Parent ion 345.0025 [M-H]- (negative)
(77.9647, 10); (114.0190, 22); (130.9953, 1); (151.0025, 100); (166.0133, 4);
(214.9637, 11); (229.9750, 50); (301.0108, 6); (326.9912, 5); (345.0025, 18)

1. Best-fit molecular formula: C12H11FN2O5S2
2. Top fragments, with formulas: 229.9750 C8H5FNO2S2-, 214.9637 C8H4FO2S2-, 151.0025 C8H4FS-, 114.0190 C4H4NO3-, 77.9647 NO2S-
3. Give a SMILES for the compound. NC(=O)CC(NS(=O)(=O)c1cc2cc(F)ccc2s1)C(=O)O
4. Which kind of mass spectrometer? Bruker timsTOF Pro 2
5. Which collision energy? stepped 20/40/60 eV
6. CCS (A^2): 182.1
